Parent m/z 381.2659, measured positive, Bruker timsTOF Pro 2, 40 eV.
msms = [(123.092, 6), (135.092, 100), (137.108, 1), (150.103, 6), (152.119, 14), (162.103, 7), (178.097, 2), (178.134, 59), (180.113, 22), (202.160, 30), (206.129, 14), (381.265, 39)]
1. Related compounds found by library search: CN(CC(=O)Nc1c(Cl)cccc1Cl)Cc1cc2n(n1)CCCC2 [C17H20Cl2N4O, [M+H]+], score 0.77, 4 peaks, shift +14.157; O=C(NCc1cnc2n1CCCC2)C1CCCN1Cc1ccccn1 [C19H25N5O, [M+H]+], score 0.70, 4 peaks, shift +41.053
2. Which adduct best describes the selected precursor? [M+H]+
3. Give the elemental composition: C23H32N4O
4. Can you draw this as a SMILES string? C(C)(C(=O)NCc1cnc2n1CCCC2)N1CCC(Cc2ccccc2)CC1
5. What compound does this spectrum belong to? 2-(4-benzylpiperidin-1-yl)-N-({5H,6H,7H,8H-imidazo[1,2-a]pyridin-3-yl}methyl)propanamide
